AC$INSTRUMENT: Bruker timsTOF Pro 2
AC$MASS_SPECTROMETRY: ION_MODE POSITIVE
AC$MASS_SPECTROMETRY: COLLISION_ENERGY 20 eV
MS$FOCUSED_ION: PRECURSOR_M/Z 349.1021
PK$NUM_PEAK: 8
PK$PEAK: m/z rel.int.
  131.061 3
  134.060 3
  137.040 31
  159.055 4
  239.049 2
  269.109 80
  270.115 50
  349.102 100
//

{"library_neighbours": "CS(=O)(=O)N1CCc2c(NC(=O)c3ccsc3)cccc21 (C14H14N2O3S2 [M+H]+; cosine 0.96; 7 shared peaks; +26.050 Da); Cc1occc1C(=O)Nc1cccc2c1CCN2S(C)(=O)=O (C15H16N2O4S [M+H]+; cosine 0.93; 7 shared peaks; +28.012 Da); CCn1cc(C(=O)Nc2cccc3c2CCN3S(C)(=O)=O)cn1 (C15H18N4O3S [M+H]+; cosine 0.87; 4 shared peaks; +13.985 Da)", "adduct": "[M+H]+", "candidate_formulas": "C17H17FN2O3S (+1.2 ppm), C9H13F5N6O3 (-6.0 ppm), C18H18FO4P (+6.2 ppm); 110 CHNOPSFCl formulas within 10 ppm", "formula": "C17H17FN2O3S", "smiles": "Cc1cc(C(=O)Nc2cccc3c2CCN3S(C)(=O)=O)ccc1F"}
